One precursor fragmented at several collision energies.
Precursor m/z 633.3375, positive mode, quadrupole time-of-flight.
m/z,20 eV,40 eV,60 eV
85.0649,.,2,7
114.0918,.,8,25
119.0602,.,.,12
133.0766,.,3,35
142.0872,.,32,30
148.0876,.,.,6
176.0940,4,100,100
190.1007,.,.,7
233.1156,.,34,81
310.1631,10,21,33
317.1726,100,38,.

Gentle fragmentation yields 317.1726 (C15H21N6O2+) as the main ion, while stronger fragmentation makes 176.0940 (C8H10N5+) the main ion.
1. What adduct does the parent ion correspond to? [2M+H]+
2. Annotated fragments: 317.1726 C15H21N6O2+, 233.1156 C10H13N6O+, 176.0940 C8H10N5+, 142.0872 C7H12NO2+, 133.0766 C8H9N2+, 119.0602 C7H7N2+, 114.0918 C6H12NO+
3. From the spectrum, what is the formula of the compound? C15H20N6O2
4. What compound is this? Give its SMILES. n1nc(-c2cccc(NC(=O)CNC(=O)C(C)(C)C)c2)n(C)n1
